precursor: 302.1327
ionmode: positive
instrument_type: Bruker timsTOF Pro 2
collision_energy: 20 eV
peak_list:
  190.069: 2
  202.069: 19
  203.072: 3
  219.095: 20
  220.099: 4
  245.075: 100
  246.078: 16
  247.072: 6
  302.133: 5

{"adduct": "[M+H]+", "formula": "C16H19N3OS", "smiles": "C(CNC(=O)NC1CC1)c1nc(-c2ccccc2)c(C)s1"}
